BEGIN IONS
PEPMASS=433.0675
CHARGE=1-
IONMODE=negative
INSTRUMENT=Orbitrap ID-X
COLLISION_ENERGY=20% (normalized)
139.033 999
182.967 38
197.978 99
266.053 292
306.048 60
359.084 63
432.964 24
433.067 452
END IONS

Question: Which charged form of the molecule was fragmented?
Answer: [M-H]-
Question: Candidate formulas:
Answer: C18H19ClN6OS2 (-0.6 ppm), C23H21ClF2S2 (+1.5 ppm), C24H8F2N6O (+4.6 ppm); 171 CHNOPSFCl formulas within 5 ppm
Question: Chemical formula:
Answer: C18H19ClN6OS2
Question: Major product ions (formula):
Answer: 306.048 C12H12N5OS2-
Question: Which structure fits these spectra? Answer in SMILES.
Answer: Cc1cc(C)nc(SCc2nnc(SCC(=O)Nc3cccc(Cl)c3)n2C)n1
